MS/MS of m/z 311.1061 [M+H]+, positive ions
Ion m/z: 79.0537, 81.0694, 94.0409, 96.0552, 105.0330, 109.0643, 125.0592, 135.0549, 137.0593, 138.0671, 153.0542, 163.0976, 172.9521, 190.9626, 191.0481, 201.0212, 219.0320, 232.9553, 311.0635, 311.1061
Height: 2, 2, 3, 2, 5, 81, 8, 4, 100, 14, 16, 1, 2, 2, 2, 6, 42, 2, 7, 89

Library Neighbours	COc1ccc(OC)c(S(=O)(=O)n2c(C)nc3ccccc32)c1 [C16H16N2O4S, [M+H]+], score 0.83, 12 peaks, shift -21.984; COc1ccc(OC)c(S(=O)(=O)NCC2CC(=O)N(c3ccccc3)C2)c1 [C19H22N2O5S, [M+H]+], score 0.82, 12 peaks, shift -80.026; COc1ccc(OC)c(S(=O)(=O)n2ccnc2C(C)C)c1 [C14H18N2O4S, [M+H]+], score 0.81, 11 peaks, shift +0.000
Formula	C14H18N2O4S
Smiles	CCCc1nccn1S(=O)(=O)c1cc(OC)ccc1OC
Instrument	Orbitrap ID-X
Collision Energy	NCE 20
